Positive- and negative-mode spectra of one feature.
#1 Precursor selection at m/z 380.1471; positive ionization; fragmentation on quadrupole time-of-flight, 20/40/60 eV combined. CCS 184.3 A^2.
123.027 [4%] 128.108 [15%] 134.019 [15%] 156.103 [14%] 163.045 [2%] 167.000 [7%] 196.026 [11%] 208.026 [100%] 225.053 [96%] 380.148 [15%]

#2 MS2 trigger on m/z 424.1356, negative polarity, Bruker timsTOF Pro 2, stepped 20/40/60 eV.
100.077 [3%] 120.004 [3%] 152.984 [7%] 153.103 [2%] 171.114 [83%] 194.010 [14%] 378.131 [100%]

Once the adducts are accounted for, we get 379.1398 from 380.1471 as [M+H]+; 379.1374 from 424.1356 as [M+HCOO]-.
- Top-ranked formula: C18H25N3O2S2
- Annotate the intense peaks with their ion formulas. from the [M+HCOO]- precursor, 378.131 C18H24N3O2S2-, 194.010 C9H8NS2-, 171.114 C8H15N2O2-, 100.077 C5H10NO-
- Elucidated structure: Cc1nc(-c2ccc(CCNC(=O)C(C)NC(=O)C(C)(C)C)s2)cs1
